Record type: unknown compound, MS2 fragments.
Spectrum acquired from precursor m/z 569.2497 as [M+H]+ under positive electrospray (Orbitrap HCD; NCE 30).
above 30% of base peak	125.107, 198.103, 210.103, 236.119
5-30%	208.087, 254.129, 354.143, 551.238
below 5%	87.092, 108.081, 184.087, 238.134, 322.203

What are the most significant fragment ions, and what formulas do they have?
236.119 C15H14N3+; 210.103 C13H12N3+; 198.103 C12H12N3+
Elemental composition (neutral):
C29H31F3N6O3
What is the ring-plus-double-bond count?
16
Compound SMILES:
O=C(NCC(=O)N1CCC(NC2CCC(O)(c3ccc(-c4ncccn4)cn3)CC2)C1)c1cccc(C(F)(F)F)c1
